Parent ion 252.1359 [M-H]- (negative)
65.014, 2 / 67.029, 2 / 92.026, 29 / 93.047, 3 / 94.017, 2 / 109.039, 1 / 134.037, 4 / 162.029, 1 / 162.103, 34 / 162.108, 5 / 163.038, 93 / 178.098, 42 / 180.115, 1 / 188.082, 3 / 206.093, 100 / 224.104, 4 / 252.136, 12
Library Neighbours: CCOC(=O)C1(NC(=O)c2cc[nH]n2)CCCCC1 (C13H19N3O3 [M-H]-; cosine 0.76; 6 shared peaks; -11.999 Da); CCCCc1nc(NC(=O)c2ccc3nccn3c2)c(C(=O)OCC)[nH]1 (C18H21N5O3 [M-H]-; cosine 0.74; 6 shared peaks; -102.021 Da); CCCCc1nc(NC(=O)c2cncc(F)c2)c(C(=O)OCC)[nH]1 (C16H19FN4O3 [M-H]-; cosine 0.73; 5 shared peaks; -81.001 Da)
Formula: C12H19N3O3
Fragments: 206.093 C10H12N3O2-, 178.098 C9H12N3O-, 162.103 C9H12N3-
Groups: ester, amide, pyrazole
Smiles: CCOC(=O)C(C)(NC(=O)c1cc[nH]n1)C(C)C
Name: ethyl 2,3-dimethyl-2-[(1H-pyrazol-3-yl)formamido]butanoate
Instrument: Bruker timsTOF Pro 2
Collision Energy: 20/40/60 eV combined
Ccs: 161.6
